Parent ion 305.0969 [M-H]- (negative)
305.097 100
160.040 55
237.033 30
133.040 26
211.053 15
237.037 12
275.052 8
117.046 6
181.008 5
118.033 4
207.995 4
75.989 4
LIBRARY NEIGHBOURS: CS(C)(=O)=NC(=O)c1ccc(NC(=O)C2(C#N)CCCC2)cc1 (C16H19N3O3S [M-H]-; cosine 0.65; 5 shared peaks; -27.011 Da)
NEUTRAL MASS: 306.1038
FORMULA: C15H18N2O3S
PRECURSOR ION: C15H17N2O3S-
SMILES: C#CCCCC(=O)Nc1ccc(C(=O)N=S(C)(C)=O)cc1
INSTRUMENT: Bruker timsTOF Pro 2
COLLISION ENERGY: stepped 20/40/60 eV
CCS: 184.3
